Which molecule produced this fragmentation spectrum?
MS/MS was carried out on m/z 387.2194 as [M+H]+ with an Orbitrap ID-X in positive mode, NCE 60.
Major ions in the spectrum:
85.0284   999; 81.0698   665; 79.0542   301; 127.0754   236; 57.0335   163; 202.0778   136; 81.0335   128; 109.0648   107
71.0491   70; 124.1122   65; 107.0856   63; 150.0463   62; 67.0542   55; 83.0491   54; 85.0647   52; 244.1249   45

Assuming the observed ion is [M+H]+, M is 387.2194 - 1.0073 = 386.2121 Da.
Within 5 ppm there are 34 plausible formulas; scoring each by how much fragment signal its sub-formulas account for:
C22H31N2O2P -0.5 ppm, 100%
C12H29F2N8O2P +0.5 ppm, 98%
C21H27FN4O2 +0.8 ppm, 100%
C18H28F2N4O3 -2.1 ppm, 94%
Coverage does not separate C21H27FN4O2 from C22H31N2O2P; the formula is C21H27FN4O2 (+0.8 ppm, RDBE 10).
Fragment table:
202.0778 C11H9FN3+, loss of C10H19NO2
127.0754 C7H11O2+, loss of C14H17FN4
109.0648 C7H9O+, loss of C14H19FN4O
85.0284 C4H5O2+, loss of C17H23FN4
81.0698 C6H9+, loss of C15H19FN4O2
81.0335 C5H5O+, loss of C16H23FN4O
79.0542 C6H7+, loss of C15H21FN4O2
71.0491 C4H7O+, loss of C17H21FN4O
57.0335 C3H5O+, loss of C18H23FN4O
Observed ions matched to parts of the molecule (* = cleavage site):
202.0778 *C1CCN(c2ncc(C#N)cc2F)CC1
127.0754 *C(=O)CCC1CCCO1
71.0491 *C1CCCO1
Spectrum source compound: N#Cc1cnc(N2CCC(C3(NC(=O)CCC4CCCO4)CC3)CC2)c(F)c1, C21H27FN4O2.
